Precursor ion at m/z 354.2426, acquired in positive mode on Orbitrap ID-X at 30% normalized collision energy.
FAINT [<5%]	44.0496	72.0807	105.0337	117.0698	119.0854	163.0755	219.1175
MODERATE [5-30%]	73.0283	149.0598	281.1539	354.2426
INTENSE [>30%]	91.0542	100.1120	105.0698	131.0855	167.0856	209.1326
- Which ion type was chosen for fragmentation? [M+H]+
- What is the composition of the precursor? C23H32NO2+
- What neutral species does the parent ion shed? C4H11N (diethylamine) to 281.1539
- Assigned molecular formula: C23H31NO2
- Determine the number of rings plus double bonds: 9
- Class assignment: Benzenoids > Benzene and substituted derivatives > Diphenylmethanes
- Putative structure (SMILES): CCCC(C(=O)OCCN(CC)CC)(c1ccccc1)c1ccccc1
- Record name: proadifen
